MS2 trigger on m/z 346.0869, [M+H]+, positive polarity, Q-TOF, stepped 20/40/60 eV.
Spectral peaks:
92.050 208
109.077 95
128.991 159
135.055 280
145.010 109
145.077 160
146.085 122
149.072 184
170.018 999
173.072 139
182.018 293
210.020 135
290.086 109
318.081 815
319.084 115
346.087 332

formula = C16H13ClFN5O
smiles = Cc1ccnc(NC(=O)c2nnn(-c3ccc(Cl)cc3F)c2C)c1
